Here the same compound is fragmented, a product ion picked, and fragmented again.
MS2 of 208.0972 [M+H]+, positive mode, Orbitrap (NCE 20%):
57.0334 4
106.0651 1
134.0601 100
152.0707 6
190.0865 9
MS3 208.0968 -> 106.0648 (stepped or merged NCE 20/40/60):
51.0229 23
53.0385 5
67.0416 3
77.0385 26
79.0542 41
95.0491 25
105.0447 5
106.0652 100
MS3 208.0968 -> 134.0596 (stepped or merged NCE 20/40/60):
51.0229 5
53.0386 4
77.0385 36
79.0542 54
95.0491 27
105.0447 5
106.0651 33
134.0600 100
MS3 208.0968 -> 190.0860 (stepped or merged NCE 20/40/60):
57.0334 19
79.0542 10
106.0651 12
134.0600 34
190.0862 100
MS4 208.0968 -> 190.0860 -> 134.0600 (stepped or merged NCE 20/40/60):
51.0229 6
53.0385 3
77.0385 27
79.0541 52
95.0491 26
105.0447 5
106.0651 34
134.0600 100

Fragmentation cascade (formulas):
C11H14NO3+ -(C4H6O3)-> C7H8N+
C11H14NO3+ -(C3H6O2)-> C8H8NO+
C11H14NO3+ -(H2O)-> C11H12NO2+ -(C3H4O)-> C8H8NO+
formula	C11H13NO3
smiles	CCC(=O)Nc1c(C)cccc1C(=O)O
